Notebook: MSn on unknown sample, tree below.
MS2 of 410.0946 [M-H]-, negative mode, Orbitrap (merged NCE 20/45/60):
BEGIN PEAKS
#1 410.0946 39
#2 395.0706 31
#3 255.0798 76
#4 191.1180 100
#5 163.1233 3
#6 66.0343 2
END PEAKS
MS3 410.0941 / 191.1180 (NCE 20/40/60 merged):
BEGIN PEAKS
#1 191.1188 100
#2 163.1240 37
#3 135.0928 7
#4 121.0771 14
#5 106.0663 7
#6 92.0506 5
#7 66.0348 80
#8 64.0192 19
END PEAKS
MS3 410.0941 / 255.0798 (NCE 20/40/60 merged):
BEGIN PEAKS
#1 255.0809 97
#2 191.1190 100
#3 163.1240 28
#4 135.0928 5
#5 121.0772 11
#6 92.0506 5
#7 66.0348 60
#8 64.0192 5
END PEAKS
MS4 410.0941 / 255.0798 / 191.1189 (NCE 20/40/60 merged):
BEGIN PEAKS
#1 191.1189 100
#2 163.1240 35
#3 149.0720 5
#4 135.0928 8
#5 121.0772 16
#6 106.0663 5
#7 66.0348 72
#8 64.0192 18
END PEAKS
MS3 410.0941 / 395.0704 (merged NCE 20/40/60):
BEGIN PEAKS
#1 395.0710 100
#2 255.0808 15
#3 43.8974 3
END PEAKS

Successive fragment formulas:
C18H21ClN3O4S-, minus C7H6ClNO3S gives C11H15N2O-
C18H21ClN3O4S-, minus CH3 gives C17H18ClN3O4S-
Best-fit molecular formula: C18H22ClN3O4S. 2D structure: c1c(S(=O)(=O)Nc2ccc(OC)c(Cl)c2)cn2c1C(=O)N(C(C)C)CCC2. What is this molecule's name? N-(3-CHLORO-4-METHOXYPHENYL)-1-OXO-2-(PROPAN-2-YL)-1H,2H,3H,4H,5H-PYRROLO[1,2-A][1,4]DIAZEPINE-8-SULFONAMIDE.
